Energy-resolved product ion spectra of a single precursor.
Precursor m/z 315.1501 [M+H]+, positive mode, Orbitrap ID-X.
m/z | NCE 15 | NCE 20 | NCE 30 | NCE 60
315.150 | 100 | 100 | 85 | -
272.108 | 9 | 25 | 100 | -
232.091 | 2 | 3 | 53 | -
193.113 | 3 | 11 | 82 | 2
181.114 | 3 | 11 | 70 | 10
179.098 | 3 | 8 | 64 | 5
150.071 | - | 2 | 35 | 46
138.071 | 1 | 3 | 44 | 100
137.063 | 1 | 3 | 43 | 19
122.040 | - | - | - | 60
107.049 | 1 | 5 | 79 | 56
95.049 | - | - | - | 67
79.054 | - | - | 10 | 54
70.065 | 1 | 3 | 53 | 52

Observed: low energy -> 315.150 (C18H20FN2O2+) base peak; high energy -> 138.071 (C8H9FN+) base peak.
- MS2 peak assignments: 272.108 C16H15FNO2+, 193.113 C11H14FN2+, 181.114 C10H14FN2+, 179.098 C10H12FN2+, 150.071 C9H9FN+, 138.071 C8H9FN+, 137.063 C8H8FN+, 122.040 C7H5FN+
- From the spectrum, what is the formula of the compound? C18H19FN2O2
- Structure, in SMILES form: O=C(COc1ccccc1)N1CCN(c2ccccc2F)CC1
